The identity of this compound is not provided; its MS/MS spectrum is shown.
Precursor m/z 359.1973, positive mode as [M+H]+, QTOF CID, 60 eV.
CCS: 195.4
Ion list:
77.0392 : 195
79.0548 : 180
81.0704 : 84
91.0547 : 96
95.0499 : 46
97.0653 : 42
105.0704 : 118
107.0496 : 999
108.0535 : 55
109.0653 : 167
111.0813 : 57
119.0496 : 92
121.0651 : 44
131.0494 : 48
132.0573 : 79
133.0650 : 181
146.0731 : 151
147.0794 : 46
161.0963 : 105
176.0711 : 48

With [M+H]+ as the ion type, we get M = 359.1973 - 1.0073 = 358.1900.
Of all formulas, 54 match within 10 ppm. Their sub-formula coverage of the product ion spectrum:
C13H26N8O2S +0.2 ppm, 98%
C20H26N2O4 +2.1 ppm, 98%
C18H23FN6O -4.8 ppm, 96%
C14H27N6O3P +5.0 ppm, 100%
C13H23FN8O3 +6.4 ppm, 100%
Tied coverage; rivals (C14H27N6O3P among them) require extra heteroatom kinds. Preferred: C20H26N2O4, +2.1 ppm, RDBE 9.
Annotated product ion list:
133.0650 C9H9O+, loss of C11H18N2O3
109.0653 C7H9O+, loss of C13H18N2O3
107.0496 C7H7O+, loss of C13H20N2O3
79.0548 C6H7+, loss of C14H20N2O4
77.0392 C6H5+, loss of C14H22N2O4; phenyl
Assigned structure COCC(NC(=O)N1CCC(c2ccc(O)cc2)CC1)c1ccc(C)o1; molecular formula C20H26N2O4.
